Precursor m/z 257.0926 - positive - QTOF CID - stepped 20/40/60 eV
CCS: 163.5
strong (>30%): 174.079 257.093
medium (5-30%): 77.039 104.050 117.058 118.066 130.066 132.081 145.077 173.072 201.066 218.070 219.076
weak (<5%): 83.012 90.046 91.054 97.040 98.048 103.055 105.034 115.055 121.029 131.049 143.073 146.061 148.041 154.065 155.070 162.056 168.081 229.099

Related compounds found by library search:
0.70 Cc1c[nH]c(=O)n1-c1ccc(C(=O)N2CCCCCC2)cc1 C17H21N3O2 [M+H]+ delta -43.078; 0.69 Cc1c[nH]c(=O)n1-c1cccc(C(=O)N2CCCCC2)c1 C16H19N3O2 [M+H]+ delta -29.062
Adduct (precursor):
[M+H]+
What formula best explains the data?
C14H12N2O3
Which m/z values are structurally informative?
77.039 = phenyl
Assigned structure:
C#CCOC(=O)c1ccc(-n2c(C)c[nH]c2=O)cc1
